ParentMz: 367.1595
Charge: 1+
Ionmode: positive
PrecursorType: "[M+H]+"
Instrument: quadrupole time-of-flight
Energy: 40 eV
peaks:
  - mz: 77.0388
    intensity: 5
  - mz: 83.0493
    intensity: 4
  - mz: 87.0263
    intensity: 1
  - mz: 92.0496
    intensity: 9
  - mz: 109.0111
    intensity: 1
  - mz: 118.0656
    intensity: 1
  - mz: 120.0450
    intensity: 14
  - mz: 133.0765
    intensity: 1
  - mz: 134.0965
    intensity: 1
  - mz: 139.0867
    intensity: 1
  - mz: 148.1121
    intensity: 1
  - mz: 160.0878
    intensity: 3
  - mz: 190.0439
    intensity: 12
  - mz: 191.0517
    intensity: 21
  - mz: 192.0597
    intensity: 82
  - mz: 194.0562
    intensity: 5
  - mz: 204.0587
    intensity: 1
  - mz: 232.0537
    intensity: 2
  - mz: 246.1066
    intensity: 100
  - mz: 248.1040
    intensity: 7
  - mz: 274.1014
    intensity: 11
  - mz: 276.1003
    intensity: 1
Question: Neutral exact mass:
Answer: 366.1514
Question: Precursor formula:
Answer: C20H23N4OS+
Question: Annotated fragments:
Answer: 246.1066 C13H16N3S+; 192.0597 C9H10N3S+; 191.0517 C11H11OS+; 190.0439 C9H8N3S+; 120.0450 C7H6NO+
Question: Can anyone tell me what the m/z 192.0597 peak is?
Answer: C9H10N3S+
Question: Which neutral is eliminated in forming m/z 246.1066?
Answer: C7H7NO
Question: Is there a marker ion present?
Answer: 77.0388 = phenyl
Question: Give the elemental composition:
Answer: C20H22N4OS
Question: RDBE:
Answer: 12
Question: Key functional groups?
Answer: amide, thioether, benzene ring
Question: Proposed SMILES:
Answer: Cc1nnc(SC(C(=O)Nc2ccccc2)C(C)C)n1-c1ccccc1
Question: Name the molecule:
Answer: 3-methyl-2-[(5-methyl-4-phenyl-4H-1,2,4-triazol-3-yl)sulfanyl]-N-phenylbutanamide
